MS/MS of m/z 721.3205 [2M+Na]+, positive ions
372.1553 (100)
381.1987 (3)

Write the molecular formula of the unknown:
C18H19N7O
Product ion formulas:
372.1553 C18H19N7NaO+
Which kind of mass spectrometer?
Bruker timsTOF Pro 2
Which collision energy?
20 eV
Collision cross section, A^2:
260.7
